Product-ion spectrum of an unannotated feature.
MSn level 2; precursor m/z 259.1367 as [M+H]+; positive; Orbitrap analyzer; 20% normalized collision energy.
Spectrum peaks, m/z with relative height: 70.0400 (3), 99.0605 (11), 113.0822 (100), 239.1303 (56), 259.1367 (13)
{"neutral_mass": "258.1292", "precursor_ion": "C11H17F2N4O+", "neutral_losses": "FH (hydrogen fluoride) to 239.1303", "formula": "C11H16F2N4O", "rdbe": "5", "groups": "amide", "smiles": "CN(Cc1ncn[nH]1)C(=O)C1CCC(F)(F)CC1"}
